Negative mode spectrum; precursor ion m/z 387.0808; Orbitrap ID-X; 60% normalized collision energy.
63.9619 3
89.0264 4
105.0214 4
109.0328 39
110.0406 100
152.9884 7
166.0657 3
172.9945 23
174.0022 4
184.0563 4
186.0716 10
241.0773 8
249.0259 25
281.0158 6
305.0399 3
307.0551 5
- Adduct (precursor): [M-H]-
- Which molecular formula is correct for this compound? C19H17FN2O4S
- Enter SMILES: CN(Cc1ccco1)C(=O)c1cccc(S(=O)(=O)Nc2ccccc2F)c1
